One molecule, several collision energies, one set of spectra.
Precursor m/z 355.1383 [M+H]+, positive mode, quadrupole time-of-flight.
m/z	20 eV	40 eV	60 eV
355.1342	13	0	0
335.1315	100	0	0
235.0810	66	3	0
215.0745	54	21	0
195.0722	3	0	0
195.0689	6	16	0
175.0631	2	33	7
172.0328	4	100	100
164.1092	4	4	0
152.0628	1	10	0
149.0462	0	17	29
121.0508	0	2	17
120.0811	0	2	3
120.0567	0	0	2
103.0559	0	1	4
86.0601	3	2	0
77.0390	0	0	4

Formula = C16H17F3N4O2
Smiles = FC(F)(F)c1nn(C)cc1NC(=O)N1CCOCC1c1ccccc1
